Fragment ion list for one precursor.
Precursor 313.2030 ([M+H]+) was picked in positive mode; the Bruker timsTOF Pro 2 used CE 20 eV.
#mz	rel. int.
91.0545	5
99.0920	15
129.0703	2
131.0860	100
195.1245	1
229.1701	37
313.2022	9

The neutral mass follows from [M+H]+ as 313.2030 - 1.0073 = 312.1957 Da.
Formula: C18H24N4O, +2.3 ppm, RDBE 9 (one of 20 candidates at 10 ppm).
So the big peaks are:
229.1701 C15H21N2+, loss of C3H4N2O
131.0860 C10H11+, loss of C8H14N4O
99.0920 C5H11N2+, loss of C13H14N2O
91.0545 C7H7+, loss of C11H18N4O; benzyl/tropylium
Substructures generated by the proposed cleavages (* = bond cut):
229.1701 *C1CN(CC2CC2c2ccccc2)CCN1C
131.0860 *CC1CC1c1ccccc1
99.0920 *C1CN(*)CCN1C
91.0545 *C(*)c1ccccc1
Confirmed: Cc1noc(C2CN(CC3CC3c3ccccc3)CCN2C)n1 (C18H24N4O).
